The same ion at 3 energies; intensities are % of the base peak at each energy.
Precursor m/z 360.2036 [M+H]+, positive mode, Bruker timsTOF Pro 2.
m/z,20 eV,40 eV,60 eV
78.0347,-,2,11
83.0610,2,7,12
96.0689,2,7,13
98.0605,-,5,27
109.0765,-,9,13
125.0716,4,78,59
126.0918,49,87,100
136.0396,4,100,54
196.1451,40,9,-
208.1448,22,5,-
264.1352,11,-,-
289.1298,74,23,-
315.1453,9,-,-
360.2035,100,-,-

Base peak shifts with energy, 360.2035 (C18H26N5O3+) first, then 126.0918 (C7H12NO+) at the top of the ramp.
Fragments	289.1298 C14H17N4O3+, 264.1352 C13H18N3O3+, 208.1448 C11H18N3O+, 196.1451 C10H18N3O+, 136.0396 C7H6NO2+, 126.0918 C7H12NO+, 125.0716 C6H9N2O+, 109.0765 C6H9N2+
Formula	C18H25N5O3
Smiles	CCN1CCOC(CNC(=O)c2cccnc2OC)C1c1cncn1C
